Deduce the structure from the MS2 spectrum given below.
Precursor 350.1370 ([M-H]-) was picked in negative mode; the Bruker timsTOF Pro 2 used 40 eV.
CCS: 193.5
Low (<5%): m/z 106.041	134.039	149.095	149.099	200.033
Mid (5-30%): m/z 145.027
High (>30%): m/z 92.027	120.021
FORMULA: C19H20F3NO2
SMILES: CC(C)OCc1ccc(C(=O)NCc2cccc(C(F)(F)F)c2)cc1
